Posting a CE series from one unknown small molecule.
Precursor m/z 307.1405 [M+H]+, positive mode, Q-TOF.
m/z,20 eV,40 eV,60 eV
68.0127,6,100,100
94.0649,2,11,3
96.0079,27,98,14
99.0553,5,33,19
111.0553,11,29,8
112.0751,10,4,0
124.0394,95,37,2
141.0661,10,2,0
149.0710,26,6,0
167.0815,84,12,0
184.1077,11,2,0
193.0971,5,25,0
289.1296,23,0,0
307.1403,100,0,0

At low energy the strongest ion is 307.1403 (C14H19N4O4+), but at high energy 68.0127 (C3H2NO+) outgrows it.
formula	C14H18N4O4
smiles	CCc1nocc1C(=O)NC1COCC1Oc1cnn(C)c1
